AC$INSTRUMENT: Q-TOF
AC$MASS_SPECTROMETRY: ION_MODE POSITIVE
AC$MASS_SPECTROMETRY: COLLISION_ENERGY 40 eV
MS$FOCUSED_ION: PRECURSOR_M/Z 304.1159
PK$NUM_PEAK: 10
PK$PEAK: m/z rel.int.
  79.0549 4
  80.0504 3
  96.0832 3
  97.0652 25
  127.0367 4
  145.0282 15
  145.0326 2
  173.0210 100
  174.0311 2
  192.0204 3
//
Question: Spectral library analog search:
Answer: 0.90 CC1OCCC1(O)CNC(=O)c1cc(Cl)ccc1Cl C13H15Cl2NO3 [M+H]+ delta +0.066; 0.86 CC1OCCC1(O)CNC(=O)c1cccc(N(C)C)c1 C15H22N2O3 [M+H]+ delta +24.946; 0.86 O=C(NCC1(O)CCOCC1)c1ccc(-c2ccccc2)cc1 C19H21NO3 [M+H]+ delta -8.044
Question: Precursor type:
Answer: [M+H]+
Question: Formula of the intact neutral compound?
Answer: C14H16F3NO3
Question: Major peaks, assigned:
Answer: 173.0210 C8H4F3O+; 145.0282 C9H5O2+; 97.0652 C6H9O+
Question: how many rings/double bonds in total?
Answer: 6
Question: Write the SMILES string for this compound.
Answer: c1cc(C(F)(F)F)ccc1C(=O)NCC1(O)CCOCC1
